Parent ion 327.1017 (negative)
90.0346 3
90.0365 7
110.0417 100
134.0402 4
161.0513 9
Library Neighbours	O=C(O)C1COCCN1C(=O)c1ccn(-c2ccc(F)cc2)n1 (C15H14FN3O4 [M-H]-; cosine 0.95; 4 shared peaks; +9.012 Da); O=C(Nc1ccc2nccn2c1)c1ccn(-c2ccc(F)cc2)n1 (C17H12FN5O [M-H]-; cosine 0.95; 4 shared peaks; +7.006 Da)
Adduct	[M-H]-
Formula	C15H13FN6O2
Precursor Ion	C15H12FN6O2-
Fragments	161.0513 C9H6FN2-
Groups	amide, benzene ring, pyrazole, aryl fluoride
Smiles	O=C(CNC(=O)c1ccn(-c2cccc(F)c2)n1)Nc1cn[nH]c1
Instrument	Bruker timsTOF Pro 2
Collision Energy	60 eV
Ccs	183.4
